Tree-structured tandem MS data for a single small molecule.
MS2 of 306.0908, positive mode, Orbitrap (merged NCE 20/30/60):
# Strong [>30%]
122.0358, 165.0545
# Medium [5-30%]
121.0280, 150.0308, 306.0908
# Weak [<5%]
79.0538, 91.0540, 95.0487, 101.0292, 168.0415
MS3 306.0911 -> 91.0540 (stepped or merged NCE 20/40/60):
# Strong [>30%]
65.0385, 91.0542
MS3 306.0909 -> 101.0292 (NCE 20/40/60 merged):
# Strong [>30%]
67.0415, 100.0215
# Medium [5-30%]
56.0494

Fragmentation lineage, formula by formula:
C14H16N3O3S+ -(C7H9N3O3S)-> C7H7+
{"adduct": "[M+H]+", "formula": "C14H15N3O3S", "smiles": "COc1cccc(C(=O)Nc2nnc(C3CC3)s2)c1OC", "name": "N-(5-cyclopropyl-1,3,4-thiadiazol-2-yl)-2,3-dimethoxybenzamide"}
